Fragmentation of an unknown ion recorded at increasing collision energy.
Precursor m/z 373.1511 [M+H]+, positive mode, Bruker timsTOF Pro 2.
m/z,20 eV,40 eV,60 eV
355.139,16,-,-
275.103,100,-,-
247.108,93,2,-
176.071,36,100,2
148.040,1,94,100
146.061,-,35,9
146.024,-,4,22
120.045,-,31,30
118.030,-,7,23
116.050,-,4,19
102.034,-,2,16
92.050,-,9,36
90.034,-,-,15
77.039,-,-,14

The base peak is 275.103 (C14H15N2O4+) when the collision energy is low and 148.040 (C8H6NO2+) when it is high.
1. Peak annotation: 355.139 C18H19N4O4+; 275.103 C14H15N2O4+; 247.108 C13H15N2O3+; 176.071 C10H10NO2+; 148.040 C8H6NO2+; 146.061 C9H8NO+; 146.024 C8H4NO2+; 120.045 C7H6NO+
2. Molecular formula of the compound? C18H20N4O5
3. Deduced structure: c1cc(C#N)cc(OCC)c1OCC(=O)N(C)CC(=O)Nc1cc(C)on1
